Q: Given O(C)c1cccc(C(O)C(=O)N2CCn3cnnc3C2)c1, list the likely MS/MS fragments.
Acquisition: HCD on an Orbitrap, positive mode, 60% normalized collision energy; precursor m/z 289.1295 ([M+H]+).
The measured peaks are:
dominant: 54.034	91.054	100.050	121.064	123.066	160.075. intermediate: 56.049	70.040	96.055	125.082	135.080	145.052.
